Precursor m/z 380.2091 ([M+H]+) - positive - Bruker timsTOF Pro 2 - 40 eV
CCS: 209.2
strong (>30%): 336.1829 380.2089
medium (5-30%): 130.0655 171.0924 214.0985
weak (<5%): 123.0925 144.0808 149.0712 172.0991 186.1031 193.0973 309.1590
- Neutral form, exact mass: 379.2008
- Which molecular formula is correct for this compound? C21H25N5O2
- Compute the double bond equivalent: 12
- SMILES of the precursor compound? n1ccn(-c2ccc(CNC(=O)c3nn(C)c4c3CC(C)OC4C)cc2)c1C
